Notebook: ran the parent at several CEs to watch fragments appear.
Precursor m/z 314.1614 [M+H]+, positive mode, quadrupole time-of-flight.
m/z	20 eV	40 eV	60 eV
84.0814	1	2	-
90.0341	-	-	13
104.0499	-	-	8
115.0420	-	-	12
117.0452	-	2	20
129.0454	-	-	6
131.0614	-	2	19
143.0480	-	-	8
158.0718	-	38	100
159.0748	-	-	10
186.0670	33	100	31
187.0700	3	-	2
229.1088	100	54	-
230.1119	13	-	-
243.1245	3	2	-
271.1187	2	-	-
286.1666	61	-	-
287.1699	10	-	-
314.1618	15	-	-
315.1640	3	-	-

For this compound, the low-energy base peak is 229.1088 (C12H13N4O+) and the high-energy base peak is 158.0718 (C9H8N3+).
{"fragments": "286.1666 C15H20N5O+, 229.1088 C12H13N4O+, 186.0670 C10H8N3O+, 158.0718 C9H8N3+, 131.0614 C8H7N2+, 115.0420 C8H5N+, 90.0341 C6H4N+", "formula": "C16H19N5O2", "name": "3,3-dimethyl-4-[4-(1-methyl-1H-1,2,4-triazol-3-yl)benzoyl]piperazin-2-one", "smiles": "Cn1cnc(-c2ccc(C(=O)N3CCNC(=O)C3(C)C)cc2)n1"}
